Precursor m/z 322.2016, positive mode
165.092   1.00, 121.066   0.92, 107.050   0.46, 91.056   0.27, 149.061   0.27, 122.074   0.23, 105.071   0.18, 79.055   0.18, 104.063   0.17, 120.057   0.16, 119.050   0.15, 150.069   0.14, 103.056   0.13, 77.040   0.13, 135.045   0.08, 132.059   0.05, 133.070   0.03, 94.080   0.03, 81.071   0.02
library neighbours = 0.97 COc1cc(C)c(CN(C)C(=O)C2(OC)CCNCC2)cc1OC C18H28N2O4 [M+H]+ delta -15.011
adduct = [M+H]+
neutral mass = 321.1940
candidate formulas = C18H27NO4 (+1.0 ppm), C15H28FNO5 (-2.6 ppm), C11H24F5N5 (-2.7 ppm), C12H28N5O3P (+4.2 ppm), C11H24FN7O3 (+5.8 ppm); 16 CHNOPSFCl formulas within 10 ppm
formula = C18H27NO4
precursor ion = C18H28NO4+
diagnostic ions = 121.066 = methoxybenzyl; 107.050 = hydroxybenzyl; 91.056 = benzyl/tropylium
groups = amide; alcohol; methoxy; benzene ring
smiles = COc1cc(C)c(CN(C)C(=O)C2(O)CCCCC2)cc1OC
instrument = Bruker timsTOF Pro 2
collision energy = 60 eV
ccs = 181.0
